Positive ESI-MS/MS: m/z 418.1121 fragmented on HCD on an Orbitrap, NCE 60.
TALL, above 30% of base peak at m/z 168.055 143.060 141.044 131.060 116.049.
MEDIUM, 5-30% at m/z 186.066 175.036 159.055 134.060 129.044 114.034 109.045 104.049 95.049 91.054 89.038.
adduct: [M+H]+
neutral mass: 417.1049
precursor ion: C19H15F3N5O3+
fragments: 175.036 C8H6F3O+, 95.049 C6H7O+, 91.054 C7H7+, 89.038 C7H5+
diagnostic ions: 91.054 = benzyl/tropylium
formula: C19H14F3N5O3
rdbe: 14
groups: alcohol; benzene ring; pyrimidine; trifluoromethyl
smiles: c1nc2c(nnn2-c2ccccc2)c(=O)n1CC(O)c1ccc(OC(F)(F)F)cc1
